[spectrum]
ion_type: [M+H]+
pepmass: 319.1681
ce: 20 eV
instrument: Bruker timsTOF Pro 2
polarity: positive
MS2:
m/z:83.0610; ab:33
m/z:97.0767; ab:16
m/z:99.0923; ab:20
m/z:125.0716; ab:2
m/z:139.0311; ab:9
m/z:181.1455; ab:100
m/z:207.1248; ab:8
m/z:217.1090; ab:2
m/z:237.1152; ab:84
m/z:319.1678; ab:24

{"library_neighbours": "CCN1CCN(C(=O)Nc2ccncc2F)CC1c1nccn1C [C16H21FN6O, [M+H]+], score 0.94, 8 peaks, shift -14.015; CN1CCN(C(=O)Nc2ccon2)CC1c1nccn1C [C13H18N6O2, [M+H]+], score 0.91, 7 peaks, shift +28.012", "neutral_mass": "318.1604", "candidate_formulas": "C15H19FN6O (+1.2 ppm), C14H26N2O4S (-1.6 ppm), C9H24ClFN6O3 (+8.1 ppm); 33 CHNOPSFCl formulas within 10 ppm", "formula": "C15H19FN6O", "fragments": "237.1152 C11H14FN4O+; 99.0923 C5H11N2+; 83.0610 C4H7N2+", "smiles": "Fc1cnccc1NC(=O)N1CCN(C)C(c2nccn2C)C1"}
